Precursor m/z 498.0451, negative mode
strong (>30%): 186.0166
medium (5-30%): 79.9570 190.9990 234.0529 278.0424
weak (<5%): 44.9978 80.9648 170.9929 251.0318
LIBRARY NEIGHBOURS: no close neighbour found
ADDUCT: [M+HCOO]-
FORMULA: C18H13F6NO4S
PRECURSOR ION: C19H14F6NO6S-
FRAGMENTS: 234.0529 C13H7F3N-; 80.9648 HO3S-; 79.9570 O3S-
DIAGNOSTIC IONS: 79.9570 = SO3 radical anion
GROUPS: nitrile, benzene ring, trifluoromethyl
NAME: BAY 59-3074
SMILES: N#Cc1c(Oc2cccc(OS(=O)(=O)CCCC(F)(F)F)c2)cccc1C(F)(F)F
INSTRUMENT: Orbitrap ID-X
COLLISION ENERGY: NCE 60
